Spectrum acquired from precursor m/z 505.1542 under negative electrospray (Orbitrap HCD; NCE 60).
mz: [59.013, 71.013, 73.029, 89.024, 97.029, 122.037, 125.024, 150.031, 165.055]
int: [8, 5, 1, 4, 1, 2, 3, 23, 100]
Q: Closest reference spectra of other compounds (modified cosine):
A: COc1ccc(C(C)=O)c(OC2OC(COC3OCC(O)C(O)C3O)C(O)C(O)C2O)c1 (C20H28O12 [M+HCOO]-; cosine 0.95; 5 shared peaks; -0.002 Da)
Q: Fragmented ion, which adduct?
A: [M+HCOO]-
Q: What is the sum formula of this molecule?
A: C20H28O12
Q: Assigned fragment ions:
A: 165.055 C9H9O3-, 150.031 C8H6O3-, 89.024 C3H5O3-, 71.013 C3H3O2-, 59.013 C2H3O2-
Q: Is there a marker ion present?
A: 59.013 = acetate or sugar cross-ring ion
Q: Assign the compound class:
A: Organic oxygen compounds / Organooxygen compounds
Q: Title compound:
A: Apiopaeonoside
Q: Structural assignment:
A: COc1ccc(C(C)=O)c(OC2OC(COC3OCC(O)(CO)C3O)C(O)C(O)C2O)c1
Q: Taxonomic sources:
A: Paeonia suffruticosa
